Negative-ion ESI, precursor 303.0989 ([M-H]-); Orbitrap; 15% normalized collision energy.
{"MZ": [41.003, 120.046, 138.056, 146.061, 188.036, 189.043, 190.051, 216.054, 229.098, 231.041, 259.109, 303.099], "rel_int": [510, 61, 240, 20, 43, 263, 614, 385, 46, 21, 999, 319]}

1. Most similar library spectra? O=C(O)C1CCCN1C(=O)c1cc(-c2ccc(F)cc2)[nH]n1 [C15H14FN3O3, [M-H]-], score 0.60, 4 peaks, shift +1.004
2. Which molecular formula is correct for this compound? C15H16N2O5
3. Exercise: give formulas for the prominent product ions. 259.109 C14H15N2O3-; 190.051 C10H8NO3-; 41.003 C2HO-
4. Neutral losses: CO2 (carbon dioxide) to 259.109
5. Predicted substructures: carboxylic acid; amide; furan
6. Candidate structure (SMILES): CC(C)c1cc(C(=O)N2CCc3occc3C2C(=O)O)on1
